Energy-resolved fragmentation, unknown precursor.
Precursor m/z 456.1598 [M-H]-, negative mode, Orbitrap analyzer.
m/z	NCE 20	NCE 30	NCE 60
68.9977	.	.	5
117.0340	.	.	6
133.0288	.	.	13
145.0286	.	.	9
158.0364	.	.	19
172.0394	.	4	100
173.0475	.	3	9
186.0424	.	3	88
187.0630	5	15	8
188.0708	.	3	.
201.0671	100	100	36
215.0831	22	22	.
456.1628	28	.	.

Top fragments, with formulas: 215.0831 C12H11N2O2-, 201.0671 C11H9N2O2-. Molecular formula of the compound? C23H27N3O5S. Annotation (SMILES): COc1ccc(-c2ccc(=O)n(CCNS(=O)(=O)c3cc(C)c(OC)c(C)c3C)n2)cc1.
